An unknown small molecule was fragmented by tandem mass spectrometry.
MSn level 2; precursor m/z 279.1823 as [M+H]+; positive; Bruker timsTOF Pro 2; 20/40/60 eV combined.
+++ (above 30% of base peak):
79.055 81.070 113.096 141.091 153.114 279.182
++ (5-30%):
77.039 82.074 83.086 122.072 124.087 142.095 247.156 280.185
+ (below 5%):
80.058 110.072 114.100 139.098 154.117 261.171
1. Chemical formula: C14H22N4O2
2. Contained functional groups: amide; methoxy
3. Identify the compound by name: N-[(4-cyclopropyl-4H-1,2,4-triazol-3-yl)methyl]-1-(2-methoxyethyl)cyclobutane-1-carboxamide
4. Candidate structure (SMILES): COCCC1(C(=O)NCc2nncn2C2CC2)CCC1
